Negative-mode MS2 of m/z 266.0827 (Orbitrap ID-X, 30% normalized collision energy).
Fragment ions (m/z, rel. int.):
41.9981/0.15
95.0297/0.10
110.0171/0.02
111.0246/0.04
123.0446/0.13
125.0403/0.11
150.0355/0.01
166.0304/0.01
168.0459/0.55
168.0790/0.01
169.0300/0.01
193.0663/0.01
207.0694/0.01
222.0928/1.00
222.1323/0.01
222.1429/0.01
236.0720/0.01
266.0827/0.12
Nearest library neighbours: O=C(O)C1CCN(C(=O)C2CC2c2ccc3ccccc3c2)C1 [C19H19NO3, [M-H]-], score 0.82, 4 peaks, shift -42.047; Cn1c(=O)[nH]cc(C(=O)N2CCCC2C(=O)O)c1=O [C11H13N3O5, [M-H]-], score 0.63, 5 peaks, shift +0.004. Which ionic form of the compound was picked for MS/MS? [M-H]-. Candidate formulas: C7H15FN5O3P (+1.2 ppm), C16H13NO3 (+1.6 ppm), C8H14F5NO3 (+2.2 ppm), C13H14FNO4 (-2.7 ppm), C8H17N3O5S (+4.1 ppm); 12 CHNOPSFCl formulas within 5 ppm. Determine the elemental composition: C13H14FNO4. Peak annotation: 222.0928 C12H13FNO2-; 125.0403 C7H6FO-; 111.0246 C6H4FO-; 95.0297 C6H4F-; 41.9981 CNO-. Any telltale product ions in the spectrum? 41.9981 = cyanate. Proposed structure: OC(=O)C1CCN(C(=O)c2ccc(F)c(OC)c2)C1.
